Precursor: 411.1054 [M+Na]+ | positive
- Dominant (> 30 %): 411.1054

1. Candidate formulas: C20H20O8 (+0.9 ppm), C13H23ClF6N2S (-3.3 ppm), C13H23ClF2N4O3S (+3.7 ppm); 80 CHNOPSFCl formulas within 5 ppm
2. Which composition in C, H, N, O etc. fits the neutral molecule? C20H20O8
3. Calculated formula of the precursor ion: C20H20NaO8+
4. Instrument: Orbitrap ID-X
5. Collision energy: 20% (normalized)
